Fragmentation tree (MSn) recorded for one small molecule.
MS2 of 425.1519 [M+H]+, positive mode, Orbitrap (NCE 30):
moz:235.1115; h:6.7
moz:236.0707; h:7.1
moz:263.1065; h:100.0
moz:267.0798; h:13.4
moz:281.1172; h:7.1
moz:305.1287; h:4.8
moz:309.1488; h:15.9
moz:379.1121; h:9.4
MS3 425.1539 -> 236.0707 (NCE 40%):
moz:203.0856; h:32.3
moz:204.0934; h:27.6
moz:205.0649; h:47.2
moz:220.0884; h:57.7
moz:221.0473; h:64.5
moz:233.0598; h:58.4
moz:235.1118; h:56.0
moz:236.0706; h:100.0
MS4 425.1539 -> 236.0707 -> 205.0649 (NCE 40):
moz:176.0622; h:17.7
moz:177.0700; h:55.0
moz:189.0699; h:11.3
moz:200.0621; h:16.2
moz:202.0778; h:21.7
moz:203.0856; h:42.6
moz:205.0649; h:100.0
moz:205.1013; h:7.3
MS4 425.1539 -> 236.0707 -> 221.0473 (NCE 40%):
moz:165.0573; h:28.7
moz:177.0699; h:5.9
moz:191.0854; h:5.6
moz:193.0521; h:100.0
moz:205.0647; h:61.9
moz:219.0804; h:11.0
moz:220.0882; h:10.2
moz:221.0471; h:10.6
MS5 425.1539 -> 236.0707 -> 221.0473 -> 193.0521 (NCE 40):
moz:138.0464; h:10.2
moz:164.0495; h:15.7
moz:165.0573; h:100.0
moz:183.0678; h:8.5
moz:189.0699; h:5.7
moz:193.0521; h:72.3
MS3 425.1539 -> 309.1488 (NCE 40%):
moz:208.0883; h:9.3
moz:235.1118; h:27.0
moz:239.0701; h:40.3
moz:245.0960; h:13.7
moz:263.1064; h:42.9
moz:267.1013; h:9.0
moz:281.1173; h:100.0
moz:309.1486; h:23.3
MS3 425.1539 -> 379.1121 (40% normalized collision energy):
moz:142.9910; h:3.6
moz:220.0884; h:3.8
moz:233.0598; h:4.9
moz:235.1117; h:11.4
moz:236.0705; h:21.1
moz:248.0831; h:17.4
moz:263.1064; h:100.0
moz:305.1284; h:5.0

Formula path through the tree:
C23H25N2O4S+ -(C8H15NO2S)-> C15H10NO2+ -(HNO)-> C15H9O+
C23H25N2O4S+ -(C8H15NO2S)-> C15H10NO2+ -(CH3)-> C14H7NO2+ -(CO)-> C13H7NO+
C23H25N2O4S+ -(C3H4N2OS)-> C20H21O3+
C23H25N2O4S+ -(C2H6O)-> C21H19N2O3S+
Candidate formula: C23H24N2O4S. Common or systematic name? ETHYL 5-(2-METHOXYNAPHTHALEN-1-YL)-3-OXO-7-PROPYL-2H,3H,5H-[1,3]THIAZOLO[3,2-A]PYRIMIDINE-6-CARBOXYLATE. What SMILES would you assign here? CCCC1=C(C(=O)OCC)C(c2c(OC)ccc3ccccc23)N2C(=O)CSC2=N1.
